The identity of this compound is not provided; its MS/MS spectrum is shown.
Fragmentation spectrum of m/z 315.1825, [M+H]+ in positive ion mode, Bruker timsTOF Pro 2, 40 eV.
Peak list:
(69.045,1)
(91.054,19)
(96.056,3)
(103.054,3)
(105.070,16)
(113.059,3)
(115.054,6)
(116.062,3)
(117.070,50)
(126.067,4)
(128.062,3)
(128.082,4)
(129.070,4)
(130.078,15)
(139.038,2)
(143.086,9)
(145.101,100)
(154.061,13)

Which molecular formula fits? C17H22N4O2
Top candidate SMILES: COc1nn(C)cc1NC(=O)NC1CCCc2ccccc2C1
